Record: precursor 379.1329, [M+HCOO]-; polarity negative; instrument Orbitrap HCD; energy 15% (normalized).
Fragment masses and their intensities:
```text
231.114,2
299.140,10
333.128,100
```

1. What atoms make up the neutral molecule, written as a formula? C17H22N2O3S
2. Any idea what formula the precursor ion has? C18H23N2O5S-
3. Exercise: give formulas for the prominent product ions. 333.128 C17H21N2O3S-; 299.140 C17H19N2O3-
4. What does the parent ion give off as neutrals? CH2O2 (formic acid from the adduct) to 333.128
5. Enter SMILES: CCCCc1ccc(NC(=O)CN2C(=O)CSC(C)C2=O)cc1
6. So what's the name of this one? N-(4-butylphenyl)-2-(2-methyl-3,5-dioxothiomorpholin-4-yl)acetamide
